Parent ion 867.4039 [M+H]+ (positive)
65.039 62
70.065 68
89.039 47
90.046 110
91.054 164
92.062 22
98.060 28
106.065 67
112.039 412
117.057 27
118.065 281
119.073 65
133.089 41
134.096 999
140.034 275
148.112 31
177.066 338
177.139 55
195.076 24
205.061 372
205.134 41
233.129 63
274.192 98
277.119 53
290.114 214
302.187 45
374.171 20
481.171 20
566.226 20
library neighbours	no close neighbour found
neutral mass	866.3963
formula	C45H54N8O10
precursor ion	C45H55N8O10+
diagnostic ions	91.054 = benzyl/tropylium; 70.065 = pyrrolinium (proline/pyrrolidine immonium)
class	Peptidomimetics / Depsipeptides
smiles	CCC1NC(=O)C(NC(=O)c2ncccc2O)C(C)OC(=O)C(c2ccccc2)NC(=O)C2CC(=O)CCN2C(=O)C(Cc2ccc(N(C)C)cc2)N(C)C(=O)C2CCCN2C1=O
name	Pristinamycin IA
reported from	Streptomyces pristinaespiralis, Streptomyces virginiae
instrument	Orbitrap ID-X, MSn scans merged into one pseudo-MS2
collision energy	merged NCE 20/30/40/60
